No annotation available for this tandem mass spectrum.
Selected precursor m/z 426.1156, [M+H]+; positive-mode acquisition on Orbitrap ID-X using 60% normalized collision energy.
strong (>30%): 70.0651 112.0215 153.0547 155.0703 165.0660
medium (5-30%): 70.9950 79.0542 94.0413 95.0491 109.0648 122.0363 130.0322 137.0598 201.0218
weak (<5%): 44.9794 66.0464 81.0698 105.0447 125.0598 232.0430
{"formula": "C18H23N3O5S2", "groups": "amide, methoxy, sulfonamide, benzene ring, pyrrolidine, thiazole", "smiles": "COc1ccc(S(=O)(=O)N2CCCC2C(=O)NCc2csc(C)n2)cc1OC", "name": "1-[(3,4-DIMETHOXYPHENYL)SULFONYL]-N-[(2-METHYL-1,3-THIAZOL-4-YL)METHYL]PROLINAMIDE"}
